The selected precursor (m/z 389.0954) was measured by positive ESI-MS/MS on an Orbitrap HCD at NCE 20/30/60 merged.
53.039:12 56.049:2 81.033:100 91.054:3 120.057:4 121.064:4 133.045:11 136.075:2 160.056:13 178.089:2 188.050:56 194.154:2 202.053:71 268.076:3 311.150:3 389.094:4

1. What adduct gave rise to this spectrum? [M+H]+
2. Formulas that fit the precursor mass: C14H17F5N2O3S (+0.3 ppm), C19H17FN2O4S (-3.0 ppm), C14H20F3O7P (-4.5 ppm), C14H15ClF2N6O3 (+4.9 ppm); 94 CHNOPSFCl formulas within 5 ppm
3. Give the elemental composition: C19H17FN2O4S
4. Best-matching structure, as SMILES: O=C(c1cc(-c2ccc(F)cc2)c[nH]1)N1CC(S(=O)(=O)Cc2ccco2)C1
